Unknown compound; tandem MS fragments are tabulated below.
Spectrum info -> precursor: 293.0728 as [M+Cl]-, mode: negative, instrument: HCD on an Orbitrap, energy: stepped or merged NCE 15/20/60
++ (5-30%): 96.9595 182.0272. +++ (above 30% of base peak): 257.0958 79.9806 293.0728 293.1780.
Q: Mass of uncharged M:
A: 258.1038
Q: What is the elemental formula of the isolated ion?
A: C11H18ClN2O3S-
Q: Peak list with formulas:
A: 257.0958 C11H17N2O3S-, 79.9806 H2NO2S-
Q: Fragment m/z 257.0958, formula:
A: C11H17N2O3S-
Q: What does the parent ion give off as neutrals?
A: ClH (hydrogen chloride) to 257.0958
Q: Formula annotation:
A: C11H18N2O3S
Q: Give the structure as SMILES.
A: CC(O)CNC(C)c1cccc(S(N)(=O)=O)c1
